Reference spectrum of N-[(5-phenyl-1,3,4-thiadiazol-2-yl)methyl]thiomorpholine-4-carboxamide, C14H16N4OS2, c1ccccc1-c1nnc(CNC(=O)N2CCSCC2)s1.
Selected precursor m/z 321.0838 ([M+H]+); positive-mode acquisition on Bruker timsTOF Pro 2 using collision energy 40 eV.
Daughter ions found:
70.0295|3% = C3H4NO+
76.0225|3% = C2H6NS+
87.0271|7% = C4H7S+
103.0550|10%
104.0535|16% = C4H10NS+
121.0113|100%
130.0327|23% = C5H8NOS+
147.0269|4%
163.0336|2% = C8H7N2S+
175.0331|76% = C9H7N2S+
218.0392|16% = C10H8N3OS+
Collision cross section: 177.6
